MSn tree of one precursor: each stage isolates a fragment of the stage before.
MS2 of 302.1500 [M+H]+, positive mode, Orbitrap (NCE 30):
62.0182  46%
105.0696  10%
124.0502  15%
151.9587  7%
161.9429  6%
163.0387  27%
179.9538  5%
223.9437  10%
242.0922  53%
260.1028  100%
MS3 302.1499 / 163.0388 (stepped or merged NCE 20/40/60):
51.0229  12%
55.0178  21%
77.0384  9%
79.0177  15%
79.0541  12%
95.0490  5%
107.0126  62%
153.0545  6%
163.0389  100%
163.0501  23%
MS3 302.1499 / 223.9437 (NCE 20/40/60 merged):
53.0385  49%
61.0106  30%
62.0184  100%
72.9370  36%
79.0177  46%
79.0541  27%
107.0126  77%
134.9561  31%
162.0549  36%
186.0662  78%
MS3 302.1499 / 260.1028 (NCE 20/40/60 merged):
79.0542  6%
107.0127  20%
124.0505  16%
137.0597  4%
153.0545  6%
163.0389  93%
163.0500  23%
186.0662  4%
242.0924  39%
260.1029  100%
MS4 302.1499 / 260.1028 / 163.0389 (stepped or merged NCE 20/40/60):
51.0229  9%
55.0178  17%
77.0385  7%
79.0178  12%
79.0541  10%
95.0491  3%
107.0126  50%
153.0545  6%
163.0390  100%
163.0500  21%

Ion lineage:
C16H20N3O3+, minus C7H13N3 gives C9H7O3+
C16H20N3O3+, minus C3H6 gives C13H14N3O3+, minus C4H7N3 gives C9H7O3+
1. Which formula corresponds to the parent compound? C16H19N3O3
2. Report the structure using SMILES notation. Cc1cc(NC(=O)c2ccc3c(c2)OCCO3)n(C(C)C)n1
